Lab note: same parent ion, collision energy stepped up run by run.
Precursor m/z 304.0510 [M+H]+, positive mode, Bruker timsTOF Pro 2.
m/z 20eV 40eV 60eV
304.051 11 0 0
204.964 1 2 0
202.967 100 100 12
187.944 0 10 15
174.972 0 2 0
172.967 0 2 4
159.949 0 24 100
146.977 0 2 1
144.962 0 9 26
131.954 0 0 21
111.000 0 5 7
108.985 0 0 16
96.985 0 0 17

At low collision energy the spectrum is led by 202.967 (C8H5Cl2O2+); at high energy, 159.949 (C6H2Cl2O+) takes over.
{"formula": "C13H15Cl2NO3", "smiles": "COc1cc(Cl)c(Cl)cc1C(=O)N1CCCOCC1"}
